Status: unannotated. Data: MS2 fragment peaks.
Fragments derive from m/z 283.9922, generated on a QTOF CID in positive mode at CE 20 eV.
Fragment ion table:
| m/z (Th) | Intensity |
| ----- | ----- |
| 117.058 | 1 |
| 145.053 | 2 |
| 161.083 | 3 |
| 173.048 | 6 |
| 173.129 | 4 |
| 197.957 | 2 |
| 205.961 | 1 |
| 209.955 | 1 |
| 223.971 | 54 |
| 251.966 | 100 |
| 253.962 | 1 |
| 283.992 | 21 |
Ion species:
[M+H-CH3OH]+
Annotated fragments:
251.966 C10H7BrNO2+; 223.971 C9H7BrNO+; 173.048 C10H7NO2+
Mass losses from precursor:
CH4O (methanol) to 251.966
MolecularFormula:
C12H14BrNO4
RDBE:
6
Please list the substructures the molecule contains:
ester, amide, methoxy, benzene ring, aryl bromide
2D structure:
COC(=O)c1ccc(Br)cc1NC(=O)C(C)OC
